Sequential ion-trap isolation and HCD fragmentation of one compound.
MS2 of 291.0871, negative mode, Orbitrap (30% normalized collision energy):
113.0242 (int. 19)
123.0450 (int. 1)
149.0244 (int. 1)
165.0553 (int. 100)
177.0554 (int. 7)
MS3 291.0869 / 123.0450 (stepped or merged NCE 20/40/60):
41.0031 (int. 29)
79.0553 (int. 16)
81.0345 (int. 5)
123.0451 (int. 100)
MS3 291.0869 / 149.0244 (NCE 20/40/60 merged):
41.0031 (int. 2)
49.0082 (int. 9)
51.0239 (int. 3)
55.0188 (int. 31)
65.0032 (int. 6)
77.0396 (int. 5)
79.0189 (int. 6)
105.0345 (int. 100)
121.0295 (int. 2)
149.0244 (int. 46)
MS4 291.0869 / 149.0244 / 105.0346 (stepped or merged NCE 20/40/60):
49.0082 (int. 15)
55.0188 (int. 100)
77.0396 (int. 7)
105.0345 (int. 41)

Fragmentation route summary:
C15H15O6-, minus C8H8O4 gives C7H7O2-
C15H15O6-, minus C7H10O3 gives C8H5O3-, minus CO2 gives C7H5O-
Which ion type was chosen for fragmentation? [M-H]-
Which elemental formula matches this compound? C15H16O6
Compound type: Organooxygen compounds / Carbonyl compounds
Pathway/superclass/class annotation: Polyketides / Phloroglucinols / Dimeric phloroglucinols
Resolved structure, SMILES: CC(=O)c1cc(C)c(O)c(CC2=C(O)C(C)OC2=O)c1O
Known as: Peniphenone D
What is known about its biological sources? Penicillium dipodomyicola
